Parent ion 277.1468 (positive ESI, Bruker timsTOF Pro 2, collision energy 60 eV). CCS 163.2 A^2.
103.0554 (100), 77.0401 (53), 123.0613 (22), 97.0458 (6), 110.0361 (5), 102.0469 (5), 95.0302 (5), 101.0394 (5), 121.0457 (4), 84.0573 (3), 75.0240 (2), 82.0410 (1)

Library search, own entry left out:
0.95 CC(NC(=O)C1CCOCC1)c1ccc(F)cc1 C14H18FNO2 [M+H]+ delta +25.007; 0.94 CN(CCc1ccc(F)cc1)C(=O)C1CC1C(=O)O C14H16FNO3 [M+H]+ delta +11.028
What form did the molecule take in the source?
[M+H]+
Uncharged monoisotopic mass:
276.1386
Formulas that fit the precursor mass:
C16H21ClN2 (+0.7 ppm), C14H17FN4O (+3.2 ppm), C13H22ClFN2O (-3.4 ppm); 17 CHNOPSFCl formulas within 10 ppm
Composition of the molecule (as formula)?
C14H17FN4O
Proposed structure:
c1[nH]ncc1NC(=O)N(CC)C(C)c1ccc(F)cc1
